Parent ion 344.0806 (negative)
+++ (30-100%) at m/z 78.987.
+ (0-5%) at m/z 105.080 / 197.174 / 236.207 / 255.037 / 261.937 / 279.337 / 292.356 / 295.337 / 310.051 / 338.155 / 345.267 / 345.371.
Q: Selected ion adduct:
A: [M+HCOO]-
Q: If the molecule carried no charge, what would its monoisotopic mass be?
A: 299.0827
Q: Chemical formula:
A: C13H17NO5S
Q: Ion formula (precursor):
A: C14H18NO7S-
Q: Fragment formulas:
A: 78.987 CH3O2S-
Q: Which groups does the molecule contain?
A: amide; sulfone; alcohol; methoxy; benzene ring
Q: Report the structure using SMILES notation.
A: COc1cccc(CC(=O)NC2CS(=O)(=O)CC2O)c1
Q: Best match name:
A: N-[(3S,4S)-4-hydroxy-1,1-dioxo-1lambda6-thiolan-3-yl]-2-(3-methoxyphenyl)acetamide
Q: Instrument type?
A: Bruker timsTOF Pro 2
Q: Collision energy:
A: 40 eV
Q: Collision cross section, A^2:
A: 244.7
